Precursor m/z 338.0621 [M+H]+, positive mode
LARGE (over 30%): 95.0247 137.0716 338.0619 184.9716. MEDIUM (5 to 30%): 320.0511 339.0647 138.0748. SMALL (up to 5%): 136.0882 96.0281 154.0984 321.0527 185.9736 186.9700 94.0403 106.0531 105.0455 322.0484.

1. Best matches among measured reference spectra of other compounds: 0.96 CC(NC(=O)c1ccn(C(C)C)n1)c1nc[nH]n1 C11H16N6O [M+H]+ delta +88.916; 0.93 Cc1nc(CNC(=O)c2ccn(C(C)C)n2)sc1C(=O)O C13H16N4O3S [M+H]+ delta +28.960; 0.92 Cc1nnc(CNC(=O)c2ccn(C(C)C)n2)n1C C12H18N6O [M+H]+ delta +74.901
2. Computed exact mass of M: 337.0538
3. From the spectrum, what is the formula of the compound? C13H16BrN5O
4. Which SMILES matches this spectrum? CC(NC(=O)c1ccn(C(C)C)n1)c1ncc(Br)cn1
5. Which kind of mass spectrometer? Bruker timsTOF Pro 2
6. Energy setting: stepped 20/40/60 eV
7. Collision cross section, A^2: 171.6
